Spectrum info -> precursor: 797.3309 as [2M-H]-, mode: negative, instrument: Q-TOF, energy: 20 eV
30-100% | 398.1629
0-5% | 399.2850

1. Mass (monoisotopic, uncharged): 399.1695
2. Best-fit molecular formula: C23H21N5O2
